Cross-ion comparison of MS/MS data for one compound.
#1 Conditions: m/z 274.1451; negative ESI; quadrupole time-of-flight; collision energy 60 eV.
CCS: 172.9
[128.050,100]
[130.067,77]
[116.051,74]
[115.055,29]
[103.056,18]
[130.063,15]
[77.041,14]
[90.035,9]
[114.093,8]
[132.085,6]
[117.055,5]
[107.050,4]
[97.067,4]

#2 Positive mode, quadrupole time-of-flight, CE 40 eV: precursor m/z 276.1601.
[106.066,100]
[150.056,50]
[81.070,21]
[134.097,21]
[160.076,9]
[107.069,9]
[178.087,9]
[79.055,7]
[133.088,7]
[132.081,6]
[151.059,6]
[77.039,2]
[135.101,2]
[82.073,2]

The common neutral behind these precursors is 275.1524 from 274.1451 as [M-H]-; 275.1528 from 276.1601 as [M+H]+.
FORMULA: C16H21NO3
FRAGMENTS: from the [M-H]- precursor, 130.067 C9H8N-; 128.050 C9H6N-; 116.051 C8H6N-; 115.055 C9H7-; 103.056 C8H7-
SMILES: CC(C)CCC(=O)N1CCCc2c(C(=O)O)cccc21
